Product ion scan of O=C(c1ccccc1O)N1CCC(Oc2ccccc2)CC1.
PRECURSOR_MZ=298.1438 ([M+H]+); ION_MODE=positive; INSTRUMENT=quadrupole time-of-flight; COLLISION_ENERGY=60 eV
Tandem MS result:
       mz rel. int.
   65.039      0.10
   84.081      0.14
   92.026      0.04
   93.034      0.43
  105.058      0.02
  120.021      0.02
  121.029      1.00
  150.055      0.03
  162.055      0.11
  204.103      0.03
